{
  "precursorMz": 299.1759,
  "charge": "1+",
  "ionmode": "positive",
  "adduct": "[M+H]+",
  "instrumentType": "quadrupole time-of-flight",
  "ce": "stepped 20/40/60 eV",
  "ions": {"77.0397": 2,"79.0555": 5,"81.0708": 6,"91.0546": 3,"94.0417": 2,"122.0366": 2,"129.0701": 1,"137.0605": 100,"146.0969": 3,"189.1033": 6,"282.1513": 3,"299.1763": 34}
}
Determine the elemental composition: C18H22N2O2. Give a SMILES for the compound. CCc1oc(C(=O)N2CC(N)C(c3ccccc3)C2)cc1C.
